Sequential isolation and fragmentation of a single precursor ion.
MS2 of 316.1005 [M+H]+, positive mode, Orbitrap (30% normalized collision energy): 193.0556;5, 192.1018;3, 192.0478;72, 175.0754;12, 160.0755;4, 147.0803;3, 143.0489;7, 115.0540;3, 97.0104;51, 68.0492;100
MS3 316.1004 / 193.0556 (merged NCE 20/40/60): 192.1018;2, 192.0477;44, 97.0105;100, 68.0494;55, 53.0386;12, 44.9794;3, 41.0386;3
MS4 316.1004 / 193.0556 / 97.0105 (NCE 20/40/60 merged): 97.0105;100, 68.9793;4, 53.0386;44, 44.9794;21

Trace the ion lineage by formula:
C17H18NO3S+, minus C7H7O2 gives C10H11NOS+, minus C5H6NO gives C5H5S+
- Which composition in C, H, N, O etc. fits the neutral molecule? C17H17NO3S
- 2D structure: O=C(Cc1cccs1)NCC#CCOc1ccccc1OC
